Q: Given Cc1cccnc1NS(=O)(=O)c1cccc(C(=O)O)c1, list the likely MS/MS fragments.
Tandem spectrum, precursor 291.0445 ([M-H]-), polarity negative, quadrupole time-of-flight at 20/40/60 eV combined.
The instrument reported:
strong (>30%): 107.0610 171.0232 291.0444
medium (5-30%): 139.9936 183.0926 227.0821 247.0537
weak (<5%): 141.0009
